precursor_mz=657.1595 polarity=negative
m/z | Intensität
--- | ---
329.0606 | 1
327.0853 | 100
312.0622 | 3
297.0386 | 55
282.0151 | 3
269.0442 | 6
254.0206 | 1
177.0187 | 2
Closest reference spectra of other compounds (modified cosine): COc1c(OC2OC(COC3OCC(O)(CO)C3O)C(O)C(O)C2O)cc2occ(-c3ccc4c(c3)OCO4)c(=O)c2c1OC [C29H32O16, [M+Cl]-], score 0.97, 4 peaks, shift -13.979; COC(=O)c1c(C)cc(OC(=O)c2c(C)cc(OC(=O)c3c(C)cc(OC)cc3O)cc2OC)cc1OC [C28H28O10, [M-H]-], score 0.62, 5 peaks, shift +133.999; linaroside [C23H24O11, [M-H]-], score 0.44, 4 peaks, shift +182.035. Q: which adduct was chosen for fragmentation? [M+Cl]-. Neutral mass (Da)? 622.1898. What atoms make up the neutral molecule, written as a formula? C29H34O15. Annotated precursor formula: C29H34ClO15-. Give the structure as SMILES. COc1ccc(-c2coc3c(OC)c(OC)cc(OC4OC(CO)C(O)C(O)C4OC4OCC(O)C(O)C4O)c3c2=O)cc1. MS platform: Orbitrap ID-X. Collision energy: merged NCE 20/30/60.
